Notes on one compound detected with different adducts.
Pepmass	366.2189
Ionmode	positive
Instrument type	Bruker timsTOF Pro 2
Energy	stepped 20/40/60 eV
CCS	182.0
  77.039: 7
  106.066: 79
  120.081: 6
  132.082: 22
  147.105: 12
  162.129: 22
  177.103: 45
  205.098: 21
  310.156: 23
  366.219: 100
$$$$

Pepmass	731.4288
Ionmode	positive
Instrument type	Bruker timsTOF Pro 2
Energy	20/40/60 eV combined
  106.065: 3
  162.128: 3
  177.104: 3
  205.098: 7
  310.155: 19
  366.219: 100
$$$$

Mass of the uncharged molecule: 365.2116 from 366.2189 as [M+H]+; 365.2108 from 731.4288 as [2M+H]+.
Deduce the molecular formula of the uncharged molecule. C22H27N3O2. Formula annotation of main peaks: from the [2M+H]+ precursor, 366.219 C22H28N3O2+; 310.155 C18H20N3O2+; 205.098 C11H13N2O2+; 177.104 C10H13N2O+; 162.128 C11H16N+. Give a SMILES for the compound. O=C1CC(C(=O)NCc2ccc(C)nc2)CN1c1ccccc1C(C)CC.
